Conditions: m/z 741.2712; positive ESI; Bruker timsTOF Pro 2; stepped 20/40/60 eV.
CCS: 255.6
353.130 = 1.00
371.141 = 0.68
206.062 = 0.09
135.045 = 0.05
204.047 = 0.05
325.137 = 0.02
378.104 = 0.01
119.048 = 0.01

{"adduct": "[2M+H]+", "formula": "C20H19FN2O4", "precursor_ion": "C40H39F2N4O8+", "groups": "carboxylic acid; amide; lactam; benzene ring; aryl fluoride", "smiles": "CN(Cc1ccc(C(=O)O)cc1)C(=O)c1cc(N2CCCC2=O)ccc1F"}
